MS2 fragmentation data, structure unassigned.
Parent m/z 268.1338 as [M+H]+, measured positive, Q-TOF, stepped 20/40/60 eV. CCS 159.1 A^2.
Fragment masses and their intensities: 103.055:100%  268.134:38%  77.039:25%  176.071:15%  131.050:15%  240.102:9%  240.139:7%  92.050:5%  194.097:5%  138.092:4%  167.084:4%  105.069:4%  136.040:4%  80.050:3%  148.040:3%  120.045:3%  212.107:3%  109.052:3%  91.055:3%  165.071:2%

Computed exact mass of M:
267.1259
Precursor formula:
C17H18NO2+
Composition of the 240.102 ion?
C15H14NO2+
Name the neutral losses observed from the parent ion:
C2H4 (ethylene) to 240.102
Anyone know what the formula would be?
C17H17NO2
Determine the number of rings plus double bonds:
10
Does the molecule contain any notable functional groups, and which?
amide; benzene ring
Best-matching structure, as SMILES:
c1(NC(=O)C2Cc3ccccc32)ccccc1OCC
